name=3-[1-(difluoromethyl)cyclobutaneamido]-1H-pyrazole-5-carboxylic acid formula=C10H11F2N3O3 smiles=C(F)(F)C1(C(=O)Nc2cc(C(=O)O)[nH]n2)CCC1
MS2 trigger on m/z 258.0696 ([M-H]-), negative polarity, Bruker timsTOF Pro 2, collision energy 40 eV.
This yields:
strong (>30%): 145.022 173.054
medium (5-30%): 65.015 [C3HN2-] 91.001 [C3HF2O-] 101.042 [C5H6FO-] 105.046 125.053 133.041
Ion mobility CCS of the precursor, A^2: 151.3
